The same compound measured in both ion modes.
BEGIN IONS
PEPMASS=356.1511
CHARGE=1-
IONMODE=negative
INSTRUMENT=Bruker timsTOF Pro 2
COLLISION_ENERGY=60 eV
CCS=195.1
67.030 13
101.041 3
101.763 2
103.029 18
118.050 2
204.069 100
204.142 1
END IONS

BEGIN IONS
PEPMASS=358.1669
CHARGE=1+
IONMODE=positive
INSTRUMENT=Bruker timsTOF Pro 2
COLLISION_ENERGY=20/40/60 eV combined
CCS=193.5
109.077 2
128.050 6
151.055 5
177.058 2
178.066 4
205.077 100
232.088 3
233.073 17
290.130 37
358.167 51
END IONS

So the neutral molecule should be 357.1584 from 356.1511 as [M-H]-; 357.1596 from 358.1669 as [M+H]+.
{"formula": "C21H19N5O", "fragments": "from the [M-H]- precursor, 204.069 C14H8N2-, 67.030 C3H3N2-", "smiles": "CC(Cn1cccn1)NC(=O)c1cc(-c2cccnc2)nc2ccccc12"}
